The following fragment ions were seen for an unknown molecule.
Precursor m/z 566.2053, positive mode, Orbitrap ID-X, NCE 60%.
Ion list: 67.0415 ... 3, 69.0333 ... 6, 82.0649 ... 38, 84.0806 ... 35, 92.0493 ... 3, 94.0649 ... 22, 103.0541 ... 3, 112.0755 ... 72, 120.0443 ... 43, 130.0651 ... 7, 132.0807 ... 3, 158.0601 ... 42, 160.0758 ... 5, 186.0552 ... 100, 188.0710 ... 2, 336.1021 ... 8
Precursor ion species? [M+H]+
Neutral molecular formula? C31H28ClN7O2
Elucidated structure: CN(C)CC=CC(=O)Nc1ccc(C(=O)Nc2cccc(Nc3ncc(Cl)c(-c4c[nH]c5ccccc45)n3)c2)cc1
Assigned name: THZ1
